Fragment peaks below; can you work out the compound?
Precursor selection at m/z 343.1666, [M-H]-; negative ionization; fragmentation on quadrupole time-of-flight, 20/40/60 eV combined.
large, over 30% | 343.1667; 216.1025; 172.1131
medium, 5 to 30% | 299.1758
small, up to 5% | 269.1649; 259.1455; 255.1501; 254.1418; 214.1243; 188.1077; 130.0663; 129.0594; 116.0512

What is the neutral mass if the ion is [M-H]-? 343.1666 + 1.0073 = 344.1739 Da.
Within 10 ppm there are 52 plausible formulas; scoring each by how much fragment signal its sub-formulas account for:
C19H24N2O4 +0.8 ppm, 100%
C12H24N8O2S -1.2 ppm, 100%
C13H25N6O3P +3.8 ppm, 100%
Candidate C19H24N2O4 preferred (+0.8 ppm, RDBE 9); candidates such as C12H24N8O2S achieve the same coverage only with more heteroatom kinds.
Consistent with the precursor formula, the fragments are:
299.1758 C18H23N2O2-, loss of carbon dioxide (CO2)
172.1131 C12H14N-, loss of C7H9NO4
116.0512 C8H6N-, loss of C11H17NO4
The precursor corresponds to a C19H24N2O4 species with structure C(C)(C)Cn1cc(C(=O)N2CCOC(CC(=O)O)C2)c2ccccc21.
